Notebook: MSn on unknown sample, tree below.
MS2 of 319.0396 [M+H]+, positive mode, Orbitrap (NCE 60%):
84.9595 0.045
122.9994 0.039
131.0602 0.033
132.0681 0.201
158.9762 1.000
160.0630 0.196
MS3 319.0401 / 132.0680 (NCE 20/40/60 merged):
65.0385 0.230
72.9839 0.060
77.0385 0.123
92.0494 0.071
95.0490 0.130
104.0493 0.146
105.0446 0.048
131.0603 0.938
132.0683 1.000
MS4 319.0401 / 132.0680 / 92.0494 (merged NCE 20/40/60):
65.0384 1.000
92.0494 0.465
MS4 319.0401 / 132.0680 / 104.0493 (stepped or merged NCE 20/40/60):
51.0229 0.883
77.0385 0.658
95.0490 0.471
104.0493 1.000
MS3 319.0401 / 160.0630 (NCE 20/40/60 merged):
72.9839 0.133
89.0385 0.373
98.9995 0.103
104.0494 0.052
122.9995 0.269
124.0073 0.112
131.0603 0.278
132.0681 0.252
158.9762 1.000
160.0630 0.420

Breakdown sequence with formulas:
C16H13Cl2N2O+, minus C8H5Cl2O gives C8H8N2+, minus C2H2N gives C6H6N+
C16H13Cl2N2O+, minus C8H5Cl2O gives C8H8N2+, minus CH2N gives C7H6N+
C16H13Cl2N2O+, minus C7H5Cl2 gives C9H8N2O+
Deduce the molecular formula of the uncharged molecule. C16H12Cl2N2O
Structure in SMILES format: Cc1nc2ccccc2n(Cc2c(Cl)cccc2Cl)c1=O
